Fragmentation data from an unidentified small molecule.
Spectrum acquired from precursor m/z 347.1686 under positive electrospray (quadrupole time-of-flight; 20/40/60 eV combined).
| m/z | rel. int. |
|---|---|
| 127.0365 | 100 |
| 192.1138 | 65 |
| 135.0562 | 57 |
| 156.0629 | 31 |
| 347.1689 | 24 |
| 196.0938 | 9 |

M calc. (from [M+H]+): 347.1686 - 1.0073 = 346.1613 Da
Elemental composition C18H20F2N4O (+2.3 ppm, RDBE 10), picked from 56 formulas within 10 ppm.
MS2 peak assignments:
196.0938 C11H12F2N+, loss of C7H9N3O
192.1138 C10H14N3O+, loss of C8H7F2N
156.0629 C8H8F2N+, loss of C10H13N3O
135.0562 C7H7N2O+, loss of C11H14F2N2
127.0365 C7H5F2+, loss of C11H16N4O
Parts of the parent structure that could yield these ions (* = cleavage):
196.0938 *CC1CCN1Cc1cc(F)ccc1F
192.1138 *CC(*)CNC(=O)c1n[nH]c2c1CCC2
156.0629 *CN(*)Cc1cc(F)ccc1F
135.0562 *C(=O)c1n[nH]c2c1CCC2
Identified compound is N-({1-[(2,5-difluorophenyl)methyl]azetidin-2-yl}methyl)-1H,4H,5H,6H-cyclopenta[c]pyrazole-3-carboxamide; C18H20F2N4O; O=C(NCC1CCN1Cc1cc(F)ccc1F)c1n[nH]c2c1CCC2
Why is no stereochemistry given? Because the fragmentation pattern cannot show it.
